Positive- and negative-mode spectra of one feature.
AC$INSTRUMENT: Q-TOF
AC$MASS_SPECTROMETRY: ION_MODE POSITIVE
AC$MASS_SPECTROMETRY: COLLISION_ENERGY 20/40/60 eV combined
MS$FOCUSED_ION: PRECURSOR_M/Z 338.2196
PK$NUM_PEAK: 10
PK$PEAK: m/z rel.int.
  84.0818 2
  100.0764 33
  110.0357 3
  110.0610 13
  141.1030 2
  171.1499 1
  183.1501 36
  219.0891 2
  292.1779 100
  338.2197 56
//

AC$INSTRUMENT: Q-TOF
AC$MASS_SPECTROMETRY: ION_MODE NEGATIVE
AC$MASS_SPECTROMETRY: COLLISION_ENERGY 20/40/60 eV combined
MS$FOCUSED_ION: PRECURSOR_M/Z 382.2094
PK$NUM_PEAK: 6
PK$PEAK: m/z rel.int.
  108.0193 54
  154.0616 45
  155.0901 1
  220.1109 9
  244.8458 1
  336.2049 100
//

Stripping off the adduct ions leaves 337.2123 from 338.2196 as [M+H]+, 337.2112 from 382.2094 as [M+HCOO]-.
Q: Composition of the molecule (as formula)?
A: C16H27N5O3
Q: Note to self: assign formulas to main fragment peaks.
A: from the [M+H]+ precursor, 292.1779 C14H22N5O2+, 183.1501 C10H19N2O+, 110.0610 C6H8NO+, 110.0357 C4H4N3O+, 100.0764 C5H10NO+
Q: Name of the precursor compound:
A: ethyl 5-amino-1-{1-[methyl(propan-2-yl)carbamoyl]piperidin-4-yl}-1H-imidazole-4-carboxylate
Q: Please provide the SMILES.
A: CCOC(=O)c1ncn(C2CCN(C(=O)N(C)C(C)C)CC2)c1N
